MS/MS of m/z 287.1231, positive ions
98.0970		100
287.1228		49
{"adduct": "[M+H]+", "formula": "C13H19FN2O2S", "precursor_ion": "C13H20FN2O2S+", "smiles": "Cc1cccc(F)c1S(=O)(=O)NC1CCCNCC1", "name": "N-(azepan-4-yl)-2-fluoro-6-methylbenzene-1-sulfonamide", "instrument": "Bruker timsTOF Pro 2", "collision_energy": "20 eV", "ccs": "164.9"}
